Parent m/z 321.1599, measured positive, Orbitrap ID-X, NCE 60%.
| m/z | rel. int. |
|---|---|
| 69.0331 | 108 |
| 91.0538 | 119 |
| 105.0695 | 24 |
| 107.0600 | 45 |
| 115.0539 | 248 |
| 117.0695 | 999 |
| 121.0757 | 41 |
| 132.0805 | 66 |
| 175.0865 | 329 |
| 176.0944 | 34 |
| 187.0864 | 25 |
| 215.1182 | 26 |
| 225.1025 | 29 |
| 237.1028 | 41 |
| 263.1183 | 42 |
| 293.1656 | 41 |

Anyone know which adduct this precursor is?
[M+H]+
What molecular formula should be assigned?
C20H20N2O2
Structural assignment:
O=C1CCCN1c1ccc(NC(=O)C2(c3ccccc3)CC2)cc1
Best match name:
N-[4-(2-oxopyrrolidin-1-yl)phenyl]-1-phenylcyclopropanecarboxamide
